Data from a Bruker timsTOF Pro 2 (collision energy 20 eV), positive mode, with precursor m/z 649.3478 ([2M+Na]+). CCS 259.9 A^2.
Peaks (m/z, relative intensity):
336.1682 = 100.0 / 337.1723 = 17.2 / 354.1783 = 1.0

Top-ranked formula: C18H23N3O2.
